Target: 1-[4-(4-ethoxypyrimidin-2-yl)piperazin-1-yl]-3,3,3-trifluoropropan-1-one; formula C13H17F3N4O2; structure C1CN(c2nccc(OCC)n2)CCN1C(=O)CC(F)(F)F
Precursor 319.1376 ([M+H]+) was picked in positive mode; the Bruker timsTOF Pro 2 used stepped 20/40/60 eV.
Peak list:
DOMINANT (> 30 %): m/z 319.139
INTERMEDIATE (5–30 %): m/z 138.067 291.108 181.109 154.048 271.101 299.133 180.063
MINOR (≤ 5 %): m/z 111.006 233.085 208.053 95.024
Ion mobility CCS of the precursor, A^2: 167.1
